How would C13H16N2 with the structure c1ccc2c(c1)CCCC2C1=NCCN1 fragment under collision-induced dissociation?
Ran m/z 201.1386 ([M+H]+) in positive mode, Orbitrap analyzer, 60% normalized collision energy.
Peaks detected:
131.085,999[C10H11+] 71.060,528[C3H7N2+] 91.054,368[C7H7+] 201.139,202[C13H17N2+] 44.049,143[C2H6N+] 129.070,87[C10H9+] 116.062,52[C9H8+] 173.107,26[C11H13N2+]
